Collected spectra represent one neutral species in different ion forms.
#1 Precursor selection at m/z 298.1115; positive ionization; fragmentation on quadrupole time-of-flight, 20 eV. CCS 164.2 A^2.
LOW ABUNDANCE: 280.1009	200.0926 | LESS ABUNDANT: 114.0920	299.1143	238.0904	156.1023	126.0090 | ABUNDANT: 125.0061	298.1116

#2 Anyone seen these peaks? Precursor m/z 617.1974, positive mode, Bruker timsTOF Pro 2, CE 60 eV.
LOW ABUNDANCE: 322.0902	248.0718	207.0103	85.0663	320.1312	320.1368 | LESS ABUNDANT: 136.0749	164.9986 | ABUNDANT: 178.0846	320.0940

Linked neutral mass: 297.1042 from 298.1115 as [M+H]+, 297.1041 from 617.1974 as [2M+Na]+
Question: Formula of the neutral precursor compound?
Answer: C14H19NO4S
Question: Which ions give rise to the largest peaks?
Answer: from the [2M+Na]+ precursor, 248.0718 C11H15NNaO2S+; 178.0846 C8H13NNaO2+; 136.0749 C8H10NO+
Question: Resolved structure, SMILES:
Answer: c1(C(=O)N(CCC(=O)O)CC2CCCO2)ccc(C)s1
